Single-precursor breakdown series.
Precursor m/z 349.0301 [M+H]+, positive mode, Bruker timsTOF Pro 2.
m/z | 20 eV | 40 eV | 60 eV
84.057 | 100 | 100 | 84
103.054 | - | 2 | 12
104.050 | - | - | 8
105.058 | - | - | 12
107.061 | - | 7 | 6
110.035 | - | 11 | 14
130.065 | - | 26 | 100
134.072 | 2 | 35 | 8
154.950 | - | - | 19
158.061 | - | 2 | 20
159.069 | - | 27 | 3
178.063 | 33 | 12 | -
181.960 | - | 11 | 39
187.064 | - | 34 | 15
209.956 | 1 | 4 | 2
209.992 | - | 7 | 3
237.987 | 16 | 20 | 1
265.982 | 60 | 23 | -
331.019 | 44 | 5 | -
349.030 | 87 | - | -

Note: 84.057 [C3H6N3+] is the top peak at low CE, replaced by 130.065 [C9H8N+] once the energy is high.
What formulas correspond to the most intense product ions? 331.019 C14H12BrN4O+; 265.982 C11H9BrNO2+; 237.987 C10H9BrNO+; 181.960 C7H5BrN+; 178.063 C8H8N3O2+; 159.069 C8H7N4+; 158.061 C10H8NO+; 154.950 C6H4Br+. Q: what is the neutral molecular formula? C14H13BrN4O2. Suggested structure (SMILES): O=C(Nc1cc[nH]n1)C1CCN(c2ccccc2Br)C1=O.
